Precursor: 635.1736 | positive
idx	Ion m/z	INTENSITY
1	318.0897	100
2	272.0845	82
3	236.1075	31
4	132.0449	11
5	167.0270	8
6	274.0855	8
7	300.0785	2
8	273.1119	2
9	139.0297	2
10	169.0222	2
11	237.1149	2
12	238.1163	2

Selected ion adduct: [2M+H]+
Top-ranked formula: C17H16ClNO3
What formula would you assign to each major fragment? 318.0897 C17H17ClNO3+, 272.0845 C16H15ClNO+, 236.1075 C16H14NO+, 167.0270 C9H8ClO+, 132.0449 C8H6NO+
Which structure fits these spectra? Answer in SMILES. Cc1cc(Cl)c(C(=O)Nc2cccc(CC(=O)O)c2)cc1C
Instrument: Bruker timsTOF Pro 2
Energy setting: 20/40/60 eV combined
Collision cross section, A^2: 239.2
